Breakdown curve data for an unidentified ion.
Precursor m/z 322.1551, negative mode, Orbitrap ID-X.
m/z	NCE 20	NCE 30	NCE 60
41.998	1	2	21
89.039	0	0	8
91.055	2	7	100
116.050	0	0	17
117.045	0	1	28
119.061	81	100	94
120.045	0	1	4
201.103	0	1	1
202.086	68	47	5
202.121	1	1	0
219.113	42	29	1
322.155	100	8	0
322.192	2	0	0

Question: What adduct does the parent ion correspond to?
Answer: [M-H]-
Question: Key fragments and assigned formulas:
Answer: 219.113 C12H15N2O2-; 202.086 C12H12NO2-; 119.061 C7H7N2-; 117.045 C7H5N2-; 116.050 C8H6N-; 41.998 CNO-
Question: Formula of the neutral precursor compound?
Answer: C19H21N3O2
Question: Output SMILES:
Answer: CC(C)C(NC(=O)c1ccccc1)C(=O)NN=Cc1ccccc1
